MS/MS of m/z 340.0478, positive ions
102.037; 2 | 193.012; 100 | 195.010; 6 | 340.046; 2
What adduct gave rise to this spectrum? [M+H]+
So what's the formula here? C15H14FNO3S2
SMILES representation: Cc1c(C(=O)NC2(C(=O)O)CCSC2)sc2cccc(F)c12
MS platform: Bruker timsTOF Pro 2
Energy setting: 20 eV
Collision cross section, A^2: 171.8
